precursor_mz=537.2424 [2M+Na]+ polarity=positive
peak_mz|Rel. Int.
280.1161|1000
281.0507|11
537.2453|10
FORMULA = C12H19NO5
PRECURSOR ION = C24H38N2NaO10+
FRAGMENTS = 280.1161 C12H19NNaO5+
INSTRUMENT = Bruker timsTOF Pro 2
COLLISION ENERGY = 20 eV
CCS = 216.0
